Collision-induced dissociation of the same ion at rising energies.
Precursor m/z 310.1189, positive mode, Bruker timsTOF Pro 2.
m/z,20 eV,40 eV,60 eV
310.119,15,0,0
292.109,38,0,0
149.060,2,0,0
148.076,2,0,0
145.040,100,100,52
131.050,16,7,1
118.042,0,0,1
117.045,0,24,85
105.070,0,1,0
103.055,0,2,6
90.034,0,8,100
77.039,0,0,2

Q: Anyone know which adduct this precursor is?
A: [M+H]+
Q: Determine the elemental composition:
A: C17H15N3O3
Q: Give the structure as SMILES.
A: C(=O)(O)c1ccc(CCNC(=O)c2cccc3cn[nH]c23)cc1
Q: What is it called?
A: 4-{2-[(1H-indazol-7-yl)formamido]ethyl}benzoic acid
